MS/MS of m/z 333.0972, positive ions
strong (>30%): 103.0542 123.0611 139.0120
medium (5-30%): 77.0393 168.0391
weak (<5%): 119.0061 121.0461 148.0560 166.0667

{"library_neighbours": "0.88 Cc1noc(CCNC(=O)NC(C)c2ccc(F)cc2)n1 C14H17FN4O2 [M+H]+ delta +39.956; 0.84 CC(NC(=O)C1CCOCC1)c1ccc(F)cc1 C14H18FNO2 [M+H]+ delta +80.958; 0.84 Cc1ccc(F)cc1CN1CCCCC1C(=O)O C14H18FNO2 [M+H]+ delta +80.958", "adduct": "[M+H]+", "formula": "C13H12F4N4O2", "fragments": "168.0391 C4H5F3N3O+, 139.0120 C3H2F3N2O+, 103.0542 C8H7+", "smiles": "O=C(NCCc1ccc(F)cc1)NCc1nc(C(F)(F)F)no1", "instrument": "Bruker timsTOF Pro 2", "collision_energy": "40 eV", "ccs": "162.8"}
